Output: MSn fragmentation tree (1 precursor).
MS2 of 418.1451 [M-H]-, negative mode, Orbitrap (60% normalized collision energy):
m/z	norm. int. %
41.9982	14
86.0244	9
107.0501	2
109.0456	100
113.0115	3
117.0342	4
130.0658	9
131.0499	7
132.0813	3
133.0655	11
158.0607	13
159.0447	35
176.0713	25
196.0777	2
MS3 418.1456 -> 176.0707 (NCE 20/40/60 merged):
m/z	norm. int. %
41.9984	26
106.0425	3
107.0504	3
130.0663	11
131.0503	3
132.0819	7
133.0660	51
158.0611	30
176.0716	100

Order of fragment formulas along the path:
C25H21FNO4- -(C15H11FO2)-> C10H10NO2-
Formula: C25H22FNO4. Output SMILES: CC(Cc1ccccc1F)(NC(=O)OCC1c2ccccc2-c2ccccc21)C(=O)O.
